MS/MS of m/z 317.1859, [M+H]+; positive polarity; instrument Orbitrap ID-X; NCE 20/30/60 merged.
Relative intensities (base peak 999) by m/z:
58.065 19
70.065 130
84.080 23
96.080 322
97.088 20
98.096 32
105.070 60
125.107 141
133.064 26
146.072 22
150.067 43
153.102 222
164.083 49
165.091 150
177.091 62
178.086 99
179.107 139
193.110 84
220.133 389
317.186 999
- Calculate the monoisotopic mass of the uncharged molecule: 316.1787
- What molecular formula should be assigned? C18H24N2O3
- RDBE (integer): 8
- Functional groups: lactam, methoxy, tertiary amine, benzene ring
- Common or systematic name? 1-cyclopropyl-3-(6,7-dimethoxy-1,2,3,4-tetrahydroisoquinolin-2-yl)pyrrolidin-2-one
- Compound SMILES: COc1cc2c(cc1OC)CN(C1CCN(C3CC3)C1=O)CC2
